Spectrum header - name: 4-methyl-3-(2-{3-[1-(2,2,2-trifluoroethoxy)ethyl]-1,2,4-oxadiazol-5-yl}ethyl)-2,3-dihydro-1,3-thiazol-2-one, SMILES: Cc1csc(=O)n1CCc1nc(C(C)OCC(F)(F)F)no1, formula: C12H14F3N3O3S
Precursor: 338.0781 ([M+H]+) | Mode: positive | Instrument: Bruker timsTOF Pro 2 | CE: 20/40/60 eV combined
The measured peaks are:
large: 116.017 [C4H6NOS+]; 123.056 [C6H7N2O+]; 127.037 [C4H6F3O+]; 223.069 [C8H10F3N2O2+]. medium: 170.027; 338.079 [C12H15F3N3O3S+]. small: 83.011 [C2H2F3+].
CCS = 165.2
